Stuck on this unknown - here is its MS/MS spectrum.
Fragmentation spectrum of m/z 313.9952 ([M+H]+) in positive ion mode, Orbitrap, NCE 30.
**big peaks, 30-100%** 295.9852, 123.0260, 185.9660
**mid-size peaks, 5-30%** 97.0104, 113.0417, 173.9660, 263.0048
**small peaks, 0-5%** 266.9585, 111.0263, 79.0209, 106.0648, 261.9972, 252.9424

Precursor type [M+H]+; M(neutral) = 313.9952 - 1.0073 = 312.9879 Da.
Elemental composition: C11H12BrN3OS, -1.7 ppm, RDBE 7.
Fragment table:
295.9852 C11H11BrN3S+, loss of water (H2O)
266.9585 C10H8BrN2S+, loss of CH5NO
185.9660 C5H5BrN3+, loss of C6H8OS
173.9660 C4H5BrN3+, loss of C7H8OS
123.0260 C7H7S+, loss of C4H6BrN3O
113.0417 C6H9S+, loss of C5H4BrN3O
97.0104 C5H5S+, loss of C6H8BrN3O
These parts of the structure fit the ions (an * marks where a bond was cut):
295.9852 *C(CNc1ncc(Br)cn1)c1sccc1C
185.9660 *CNc1ncc(Br)cn1
173.9660 *Nc1ncc(Br)cn1
123.0260 *CC(*)c1sccc1C
Formula C11H12BrN3OS - structure Cc1ccsc1C(O)CNc1ncc(Br)cn1.
